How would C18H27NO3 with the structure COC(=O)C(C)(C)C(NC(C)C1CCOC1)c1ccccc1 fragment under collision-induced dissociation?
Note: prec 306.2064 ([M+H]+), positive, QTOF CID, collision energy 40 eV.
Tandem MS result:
73.0656 / 78%
77.0393 / 4%
91.0550 / 38%
105.0706 / 2%
116.0624 / 4%
121.0653 / 63%
129.0706 / 7%
131.0860 / 100%
134.0968 / 6%
135.0810 / 60%
163.1123 / 5%
